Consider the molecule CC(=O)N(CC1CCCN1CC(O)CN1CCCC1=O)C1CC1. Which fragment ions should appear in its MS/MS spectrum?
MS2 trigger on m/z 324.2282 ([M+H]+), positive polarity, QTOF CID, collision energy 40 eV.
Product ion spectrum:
medium (5-30%): m/z 84.081 [C5H10N+],142.087 [C7H12NO2+],98.060 [C5H8NO+]
tall (>30%): m/z 126.092 [C7H12NO+]
CCS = 177.8
